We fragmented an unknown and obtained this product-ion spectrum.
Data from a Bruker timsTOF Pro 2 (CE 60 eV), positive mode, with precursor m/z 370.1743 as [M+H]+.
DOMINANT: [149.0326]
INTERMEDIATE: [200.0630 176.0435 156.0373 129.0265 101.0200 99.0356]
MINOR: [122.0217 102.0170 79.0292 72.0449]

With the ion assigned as [M+H]+, the free molecule has mass 370.1743 - 1.0073 = 369.1670.
formula_candidates=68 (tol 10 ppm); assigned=C18H22F3N3O2; error=+1.7 ppm; rdbe=8
Annotated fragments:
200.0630 C8H8F2N3O+, loss of C10H15FO
176.0435 C6H5F3N3+, loss of C12H18O2
156.0373 C6H4F2N3+, loss of C12H19FO2
149.0326 C5H4F3N2+, loss of C13H19NO2
99.0356 C4H4FN2+, loss of C14H19F2NO2
Pieces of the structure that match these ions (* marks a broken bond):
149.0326 *Cn1ccc(C(F)(F)F)n1
Assigned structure CC(C)(C)c1ccc(OCCNC(=O)Cn2ccc(C(F)(F)F)n2)cc1; molecular formula C18H22F3N3O2.
